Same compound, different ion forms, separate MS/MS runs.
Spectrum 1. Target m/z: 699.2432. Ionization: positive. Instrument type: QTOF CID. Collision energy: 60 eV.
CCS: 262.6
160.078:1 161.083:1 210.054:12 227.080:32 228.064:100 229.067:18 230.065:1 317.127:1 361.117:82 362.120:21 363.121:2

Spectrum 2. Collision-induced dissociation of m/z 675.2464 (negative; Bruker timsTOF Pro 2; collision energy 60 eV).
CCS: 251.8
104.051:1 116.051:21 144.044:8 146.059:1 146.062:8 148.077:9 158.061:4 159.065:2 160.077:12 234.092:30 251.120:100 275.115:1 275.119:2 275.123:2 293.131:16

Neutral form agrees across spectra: 338.1270 from 699.2432 as [2M+Na]+; 338.1268 from 675.2464 as [2M-H]-.
{"formula": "C19H18N2O4", "fragments": "from the [2M-H]- precursor, 293.131 C18H17N2O2-, 251.120 C16H15N2O-, 234.092 C16H12NO-, 160.077 C10H10NO-, 116.051 C8H6N-", "smiles": "c12ccccc1N(C(C)=O)C(C(=O)NC(C(=O)O)c1ccccc1)C2"}
